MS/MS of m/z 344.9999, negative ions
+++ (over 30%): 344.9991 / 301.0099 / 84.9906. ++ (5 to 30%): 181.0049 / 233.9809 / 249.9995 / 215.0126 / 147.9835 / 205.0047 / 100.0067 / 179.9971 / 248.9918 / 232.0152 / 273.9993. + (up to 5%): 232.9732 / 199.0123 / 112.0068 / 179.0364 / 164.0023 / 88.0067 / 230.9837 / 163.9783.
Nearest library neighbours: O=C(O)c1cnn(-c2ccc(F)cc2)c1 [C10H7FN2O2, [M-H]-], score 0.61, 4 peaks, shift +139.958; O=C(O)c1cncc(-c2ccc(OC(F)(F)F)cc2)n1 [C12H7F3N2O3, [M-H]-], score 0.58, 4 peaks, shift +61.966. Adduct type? [M-H]-. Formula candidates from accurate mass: C9H11N6O3PS2 (0.0 ppm), C20H4F2O4 (-1.7 ppm), C14H12ClFO5S (-1.8 ppm), C12H6ClF3N4O3 (-2.5 ppm), C9H15ClF4O3S2 (-4.5 ppm); 68 CHNOPSFCl formulas within 5 ppm. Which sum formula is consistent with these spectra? C12H6ClF3N4O3. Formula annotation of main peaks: 301.0099 C11H5ClF3N4O-, 233.9809 C8H2ClF3N2O-, 84.9906 CF3O-. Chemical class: Benzimidazoles. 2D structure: n1c(-n2cc(C(=O)O)cn2)[nH]c2cc(Cl)c(OC(F)(F)F)cc12. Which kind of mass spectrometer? Orbitrap ID-X. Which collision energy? NCE 20/30/60 merged.
